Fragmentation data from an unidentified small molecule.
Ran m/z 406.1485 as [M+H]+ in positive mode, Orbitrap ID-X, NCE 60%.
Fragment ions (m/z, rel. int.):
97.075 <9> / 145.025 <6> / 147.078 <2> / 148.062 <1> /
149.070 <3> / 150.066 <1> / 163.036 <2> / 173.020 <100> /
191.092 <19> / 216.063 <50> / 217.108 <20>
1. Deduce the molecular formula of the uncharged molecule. C19H18F3N5O2
2. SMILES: Cc1cc(C)n(-c2ccc(=O)n(CCNC(=O)c3cccc(C(F)(F)F)c3)n2)n1
